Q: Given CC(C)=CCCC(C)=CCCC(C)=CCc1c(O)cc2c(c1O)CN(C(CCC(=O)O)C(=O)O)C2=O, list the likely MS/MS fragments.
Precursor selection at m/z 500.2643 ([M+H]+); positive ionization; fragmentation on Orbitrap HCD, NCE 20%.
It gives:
moderate (5–30 %): 500.2637 436.2487 408.2538 386.1962 364.1393 346.1288 330.1348 318.1341 244.0606 191.1797 137.1325 123.1167 | intense (> 30 %): 454.2590 308.0770 290.0662 262.0712
